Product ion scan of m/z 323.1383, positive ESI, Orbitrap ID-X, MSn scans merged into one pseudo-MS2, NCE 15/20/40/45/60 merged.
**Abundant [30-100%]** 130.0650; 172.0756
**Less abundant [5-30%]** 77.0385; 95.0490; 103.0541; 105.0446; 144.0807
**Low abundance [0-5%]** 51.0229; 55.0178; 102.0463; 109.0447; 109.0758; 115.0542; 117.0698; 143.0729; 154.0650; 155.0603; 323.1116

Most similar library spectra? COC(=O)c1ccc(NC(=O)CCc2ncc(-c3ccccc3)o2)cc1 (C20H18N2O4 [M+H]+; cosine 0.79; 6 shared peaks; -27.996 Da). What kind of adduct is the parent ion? [M+H]+. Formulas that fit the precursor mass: C17H20F2N2S (-1.6 ppm), C14H27ClN2S2 (+1.9 ppm), C19H18N2O3 (-2.2 ppm); 24 CHNOPSFCl formulas within 5 ppm. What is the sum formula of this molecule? C19H18N2O3. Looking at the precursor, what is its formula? C19H19N2O3+. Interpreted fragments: 172.0756 C11H10NO+, 154.0650 C11H8N+, 144.0807 C10H10N+, 143.0729 C10H9N+, 130.0650 C9H8N+, 115.0542 C9H7+, 95.0490 C6H7O+, 77.0385 C6H5+. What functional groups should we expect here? ester; amide; methoxy; benzene ring; indole. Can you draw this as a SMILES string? O=C(CCc1cccc2[nH]ccc12)Nc1cccc(C(=O)OC)c1. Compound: METHYL 3-[3-(1H-INDOL-4-YL)PROPANAMIDO]BENZOATE.
